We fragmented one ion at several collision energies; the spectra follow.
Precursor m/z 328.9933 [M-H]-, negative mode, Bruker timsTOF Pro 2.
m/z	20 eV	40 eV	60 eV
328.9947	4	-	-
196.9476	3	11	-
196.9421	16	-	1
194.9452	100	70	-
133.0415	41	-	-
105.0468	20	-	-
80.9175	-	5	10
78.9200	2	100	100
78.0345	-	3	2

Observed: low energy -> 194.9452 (C8H4BrO-) base peak; high energy -> 78.9200 (Br-) base peak.
fragments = 194.9452 C8H4BrO-, 133.0415 C7H5N2O-, 105.0468 C6H5N2-, 78.9200 Br-
formula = C15H11BrN2O2
smiles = O=C(NCc1ccncc1)c1cc2cc(Br)ccc2o1
